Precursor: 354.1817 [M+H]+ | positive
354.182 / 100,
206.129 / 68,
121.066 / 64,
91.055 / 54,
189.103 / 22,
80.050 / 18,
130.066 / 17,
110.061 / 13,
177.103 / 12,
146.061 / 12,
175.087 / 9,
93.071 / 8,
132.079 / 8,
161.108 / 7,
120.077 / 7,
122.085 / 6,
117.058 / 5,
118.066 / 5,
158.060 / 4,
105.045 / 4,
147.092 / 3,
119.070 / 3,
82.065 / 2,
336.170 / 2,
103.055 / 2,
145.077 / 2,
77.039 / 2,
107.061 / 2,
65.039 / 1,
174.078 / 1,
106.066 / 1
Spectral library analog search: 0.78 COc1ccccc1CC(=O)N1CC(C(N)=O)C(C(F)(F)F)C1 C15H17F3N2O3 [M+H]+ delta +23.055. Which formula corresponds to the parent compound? C20H23N3O3. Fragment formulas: 206.129 C11H16N3O+, 189.103 C11H13N2O+, 177.103 C10H13N2O+, 130.066 C9H8N+, 121.066 C8H9O+, 110.061 C6H8NO+, 91.055 C7H7+, 80.050 C5H6N+. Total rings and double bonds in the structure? 11. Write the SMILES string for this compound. COc1ccccc1CC(=O)NCC1CC(=O)N(C)C1c1ccncc1. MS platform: Bruker timsTOF Pro 2. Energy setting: 20/40/60 eV combined. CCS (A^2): 185.4.
